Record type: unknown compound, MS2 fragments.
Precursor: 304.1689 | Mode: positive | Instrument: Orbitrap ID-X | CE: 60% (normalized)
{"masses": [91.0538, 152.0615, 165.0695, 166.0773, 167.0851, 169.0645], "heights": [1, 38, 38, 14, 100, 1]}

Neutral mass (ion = [M+H]+): 304.1689 - 1.0073 = 303.1616 Da.
Formula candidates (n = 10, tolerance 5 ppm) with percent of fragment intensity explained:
C11H19F2N7O -1.0 ppm, 100%
C21H21NO -2.3 ppm, 100%
C14H18FN7 +2.8 ppm, 99%
Coverage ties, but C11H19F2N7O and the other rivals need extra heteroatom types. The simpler C21H21NO is right (-2.3 ppm; RDBE 12).
So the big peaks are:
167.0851 C13H11+, loss of C8H11NO
166.0773 C13H10+, loss of C8H12NO
165.0695 C13H9+, loss of C8H13NO
So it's COc1ccccc1CNC(c1ccccc1)c1ccccc1, which fits C21H21NO.
